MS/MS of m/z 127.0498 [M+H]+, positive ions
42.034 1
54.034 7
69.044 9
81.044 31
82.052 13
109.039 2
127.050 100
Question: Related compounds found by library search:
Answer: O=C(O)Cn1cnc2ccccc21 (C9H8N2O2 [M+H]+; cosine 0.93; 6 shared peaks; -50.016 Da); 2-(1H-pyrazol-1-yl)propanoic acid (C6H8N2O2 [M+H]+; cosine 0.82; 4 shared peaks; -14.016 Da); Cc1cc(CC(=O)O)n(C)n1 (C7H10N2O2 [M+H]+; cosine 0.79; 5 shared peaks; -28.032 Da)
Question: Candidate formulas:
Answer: C5H6N2O2 (-3.2 ppm)
Question: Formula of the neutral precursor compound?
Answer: C5H6N2O2
Question: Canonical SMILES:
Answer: O=C(O)Cn1ccnc1
Question: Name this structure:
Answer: 1-Imidazoleacetic acid
Question: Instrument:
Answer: Orbitrap ID-X
Question: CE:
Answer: NCE 15/20/60 merged
